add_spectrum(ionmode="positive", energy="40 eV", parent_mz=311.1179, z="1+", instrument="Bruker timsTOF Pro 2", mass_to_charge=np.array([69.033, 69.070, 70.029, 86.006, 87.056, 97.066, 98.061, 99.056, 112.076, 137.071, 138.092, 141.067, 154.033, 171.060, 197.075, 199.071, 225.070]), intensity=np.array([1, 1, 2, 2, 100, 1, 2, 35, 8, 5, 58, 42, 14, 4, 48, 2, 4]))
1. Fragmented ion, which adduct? [M+H]+
2. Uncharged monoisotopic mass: 310.1100
3. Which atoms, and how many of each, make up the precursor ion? C13H19N4O3S+
4. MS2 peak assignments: 225.070 C10H13N2O2S+, 197.075 C9H13N2OS+, 171.060 C7H11N2OS+, 154.033 C7H8NOS+, 141.067 C6H9N2O2+, 137.071 C7H9N2O+, 99.056 C4H7N2O+, 87.056 C3H7N2O+
5. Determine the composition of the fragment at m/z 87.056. C3H7N2O+
6. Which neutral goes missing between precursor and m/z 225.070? C3H6N2O
7. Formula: C13H18N4O3S
8. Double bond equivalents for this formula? 7
9. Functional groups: amide; phenol; urea; thioether; pyrimidine
10. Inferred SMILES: CCCc1cc(O)nc(SC(C)C(=O)N2CCNC2=O)n1
11. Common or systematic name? 1-{2-[(4-hydroxy-6-propylpyrimidin-2-yl)sulfanyl]propanoyl}imidazolidin-2-one
